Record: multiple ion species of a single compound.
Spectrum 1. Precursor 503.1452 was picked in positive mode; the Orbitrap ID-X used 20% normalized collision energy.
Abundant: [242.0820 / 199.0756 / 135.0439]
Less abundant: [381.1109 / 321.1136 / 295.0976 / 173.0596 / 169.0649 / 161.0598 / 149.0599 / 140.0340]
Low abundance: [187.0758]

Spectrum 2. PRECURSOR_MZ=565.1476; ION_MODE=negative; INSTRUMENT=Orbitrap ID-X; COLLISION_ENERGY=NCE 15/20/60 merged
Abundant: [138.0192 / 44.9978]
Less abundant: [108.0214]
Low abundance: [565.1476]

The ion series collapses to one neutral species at 520.1485 from 503.1452 as [M+H-H2O]+; 520.1494 from 565.1476 as [M+HCOO]-.
Formula	C27H24N2O9
Fragments	from the [M+H-H2O]+ precursor, 321.1136 C20H17O4+; 295.0976 C18H15O4+; 242.0820 C14H12NO3+; 199.0756 C13H11O2+; 135.0439 C8H7O2+
Smiles	O=C(Oc1ccc([N+](=O)[O-])cc1)N1CCC(C(O)(c2ccc3c(c2)OCO3)c2ccc3c(c2)OCO3)CC1
